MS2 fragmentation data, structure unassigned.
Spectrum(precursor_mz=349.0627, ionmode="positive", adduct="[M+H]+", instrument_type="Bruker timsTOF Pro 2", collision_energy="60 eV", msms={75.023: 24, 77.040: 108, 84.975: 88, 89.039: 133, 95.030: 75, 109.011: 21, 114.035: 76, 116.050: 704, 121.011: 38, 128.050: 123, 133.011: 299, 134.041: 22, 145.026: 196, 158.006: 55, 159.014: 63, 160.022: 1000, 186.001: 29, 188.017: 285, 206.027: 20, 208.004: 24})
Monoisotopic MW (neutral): 348.0544. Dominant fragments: 188.017 C10H6NOS+, 160.022 C9H6NS+, 159.014 C9H5NS+, 145.026 C7H4F3+. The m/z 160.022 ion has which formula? C9H6NS+. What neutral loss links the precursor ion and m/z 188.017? C7H6F3N. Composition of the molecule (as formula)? C17H11F3N2OS. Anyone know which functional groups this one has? amide, benzene ring, thiazole, trifluoromethyl. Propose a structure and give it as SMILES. O=C(Nc1ccccc1C(F)(F)F)c1csc(-c2ccccc2)n1.
